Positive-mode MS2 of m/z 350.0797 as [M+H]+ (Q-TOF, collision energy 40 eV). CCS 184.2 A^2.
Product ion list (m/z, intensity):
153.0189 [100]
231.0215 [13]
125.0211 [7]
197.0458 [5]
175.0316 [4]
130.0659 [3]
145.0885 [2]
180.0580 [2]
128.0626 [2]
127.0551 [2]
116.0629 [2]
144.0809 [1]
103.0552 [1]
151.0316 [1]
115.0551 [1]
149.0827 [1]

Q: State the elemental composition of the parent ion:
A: C17H17ClNO5+
Q: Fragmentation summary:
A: 231.0215 C13H8ClO2+, 197.0458 C9H9O5+, 153.0189 C7H5O4+
Q: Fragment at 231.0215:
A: C13H8ClO2+
Q: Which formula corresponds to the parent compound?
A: C17H16ClNO5
Q: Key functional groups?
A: ester, amide, methoxy, benzene ring, morpholine, furan, aryl chloride
Q: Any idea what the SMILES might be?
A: Clc1cccc(C2CN(C(=O)c3ccc(C(=O)OC)o3)CCO2)c1
